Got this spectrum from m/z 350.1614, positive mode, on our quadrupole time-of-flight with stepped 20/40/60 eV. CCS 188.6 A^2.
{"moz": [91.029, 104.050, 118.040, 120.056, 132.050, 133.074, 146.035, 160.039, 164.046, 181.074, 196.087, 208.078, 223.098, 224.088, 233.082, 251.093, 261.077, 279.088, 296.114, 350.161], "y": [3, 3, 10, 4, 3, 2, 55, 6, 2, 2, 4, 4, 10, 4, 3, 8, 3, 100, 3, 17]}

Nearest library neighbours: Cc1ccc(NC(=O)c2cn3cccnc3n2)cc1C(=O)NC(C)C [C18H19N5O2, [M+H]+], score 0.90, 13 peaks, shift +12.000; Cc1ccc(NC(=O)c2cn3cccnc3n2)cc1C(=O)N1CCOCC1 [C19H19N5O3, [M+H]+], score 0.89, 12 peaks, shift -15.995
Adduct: [M+H]+
Monoisotopic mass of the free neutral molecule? 349.1539
Q: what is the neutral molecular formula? C19H19N5O2
Key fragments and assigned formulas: 279.088 C15H11N4O2+; 251.093 C14H11N4O+; 223.098 C13H11N4+; 146.035 C7H4N3O+; 118.040 C6H4N3+
In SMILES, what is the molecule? Cc1ccc(C(=O)NCC2CC2)cc1NC(=O)c1cn2cccnc2n1
